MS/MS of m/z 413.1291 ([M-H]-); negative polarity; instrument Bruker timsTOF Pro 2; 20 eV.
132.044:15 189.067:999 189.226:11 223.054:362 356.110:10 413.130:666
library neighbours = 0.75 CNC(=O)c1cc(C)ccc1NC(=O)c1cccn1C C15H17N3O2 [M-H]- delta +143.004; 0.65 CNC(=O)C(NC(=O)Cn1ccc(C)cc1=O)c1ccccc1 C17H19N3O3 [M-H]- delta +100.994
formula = C20H22N4O4S
fragments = 223.054 C10H11N2O2S-
groups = amide, methoxy, benzene ring, thiophene, pyrimidine
smiles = CNC(=O)C(NC(=O)c1sc2nc(COC)nc(OC)c2c1C)c1ccccc1
